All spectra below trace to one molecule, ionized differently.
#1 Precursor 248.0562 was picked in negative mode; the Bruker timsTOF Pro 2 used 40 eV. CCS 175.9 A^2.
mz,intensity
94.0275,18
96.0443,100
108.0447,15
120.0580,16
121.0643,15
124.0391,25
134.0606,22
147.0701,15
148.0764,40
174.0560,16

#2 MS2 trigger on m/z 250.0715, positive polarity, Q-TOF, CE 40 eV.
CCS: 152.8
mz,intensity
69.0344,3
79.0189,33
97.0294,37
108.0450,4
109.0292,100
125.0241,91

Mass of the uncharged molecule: 249.0635 from 248.0562 as [M-H]-, 249.0642 from 250.0715 as [M+H]+.
{"formula": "C12H11NO5", "fragments": "from the [M-H]- precursor, 174.0560 C10H8NO2-, 148.0764 C9H10NO-, 124.0391 C6H6NO2-, 108.0447 C6H6NO-, 96.0443 C5H6NO-", "smiles": "Cc1occc1C(=O)NCc1ccc(C(=O)O)o1"}
